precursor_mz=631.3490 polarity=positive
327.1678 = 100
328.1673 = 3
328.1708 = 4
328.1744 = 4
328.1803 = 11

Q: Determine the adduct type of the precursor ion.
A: [2M+Na]+
Q: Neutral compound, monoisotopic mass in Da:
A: 304.1787
Q: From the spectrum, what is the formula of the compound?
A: C17H24N2O3
Q: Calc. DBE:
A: 7
Q: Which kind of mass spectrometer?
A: Bruker timsTOF Pro 2
Q: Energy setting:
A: 40 eV
